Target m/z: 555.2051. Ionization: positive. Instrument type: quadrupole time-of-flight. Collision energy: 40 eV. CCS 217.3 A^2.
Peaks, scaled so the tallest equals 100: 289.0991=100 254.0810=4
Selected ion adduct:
[2M+Na]+
Predicted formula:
C13H18N2O2S
Formula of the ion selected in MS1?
C26H36N4NaO4S2+
rdbe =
6
Structure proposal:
Cc1cccc(C(=O)N2CCS(=O)CC(C)C2)n1
